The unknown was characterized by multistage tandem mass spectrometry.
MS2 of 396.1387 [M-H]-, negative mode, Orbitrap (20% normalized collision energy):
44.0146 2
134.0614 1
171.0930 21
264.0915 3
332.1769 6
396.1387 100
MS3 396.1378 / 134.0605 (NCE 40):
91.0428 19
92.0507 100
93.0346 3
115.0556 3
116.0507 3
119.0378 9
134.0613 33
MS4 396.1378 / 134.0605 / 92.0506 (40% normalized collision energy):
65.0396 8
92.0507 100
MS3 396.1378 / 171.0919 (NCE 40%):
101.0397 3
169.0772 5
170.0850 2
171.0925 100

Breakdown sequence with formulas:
C21H22N3O3S-, minus C10H11NO3S gives C11H11N2-
Formula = C21H23N3O3S
Smiles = CC(=O)c1ccc(S(=O)(=O)NCCn2nc(C)c(-c3ccccc3)c2C)cc1
